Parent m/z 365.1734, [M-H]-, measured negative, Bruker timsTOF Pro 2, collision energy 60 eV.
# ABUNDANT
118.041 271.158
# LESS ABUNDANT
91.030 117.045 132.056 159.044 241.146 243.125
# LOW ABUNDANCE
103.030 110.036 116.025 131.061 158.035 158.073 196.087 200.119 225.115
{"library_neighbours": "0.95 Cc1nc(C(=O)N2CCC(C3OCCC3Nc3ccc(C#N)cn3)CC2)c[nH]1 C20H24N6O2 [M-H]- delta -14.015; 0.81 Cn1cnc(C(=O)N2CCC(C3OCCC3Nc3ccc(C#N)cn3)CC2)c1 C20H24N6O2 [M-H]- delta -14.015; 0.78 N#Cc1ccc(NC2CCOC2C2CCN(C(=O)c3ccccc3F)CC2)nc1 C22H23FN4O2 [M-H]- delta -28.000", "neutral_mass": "366.1804", "formula": "C19H22N6O2", "fragments": "118.041 C6H4N3-, 117.045 C7H5N2-, 91.030 C5H3N2-", "groups": "amide, nitrile, pyridine, piperidine, pyrazole", "smiles": "N#Cc1ccc(NC2CCOC2C2CCN(C(=O)c3cc[nH]n3)CC2)nc1"}
